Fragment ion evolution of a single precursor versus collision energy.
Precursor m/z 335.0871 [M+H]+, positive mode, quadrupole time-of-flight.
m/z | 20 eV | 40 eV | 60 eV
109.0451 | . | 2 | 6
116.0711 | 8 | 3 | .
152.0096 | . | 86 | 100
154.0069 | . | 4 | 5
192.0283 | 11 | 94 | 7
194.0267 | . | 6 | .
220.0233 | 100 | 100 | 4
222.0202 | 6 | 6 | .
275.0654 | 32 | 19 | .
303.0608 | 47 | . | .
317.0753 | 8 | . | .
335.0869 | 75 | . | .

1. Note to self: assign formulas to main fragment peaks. 303.0608 C15H12FN2O2S+, 275.0654 C14H12FN2OS+, 220.0233 C11H7FNOS+, 192.0283 C10H7FNS+
2. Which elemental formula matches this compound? C16H15FN2O3S
3. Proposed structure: COC(=O)C1(NC(=O)Cc2nc(-c3ccc(F)cc3)cs2)CC1
4. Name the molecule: methyl 1-{2-[4-(4-fluorophenyl)-1,3-thiazol-2-yl]acetamido}cyclopropane-1-carboxylate
